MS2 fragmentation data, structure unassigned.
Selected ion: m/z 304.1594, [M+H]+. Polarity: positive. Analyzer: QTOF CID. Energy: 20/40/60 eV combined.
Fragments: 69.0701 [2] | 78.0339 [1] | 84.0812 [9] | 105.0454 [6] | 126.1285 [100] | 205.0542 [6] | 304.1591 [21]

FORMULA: C15H21N5S
SMILES: CC1CCN(CCSc2n[nH]c(-c3ccccn3)n2)CC1
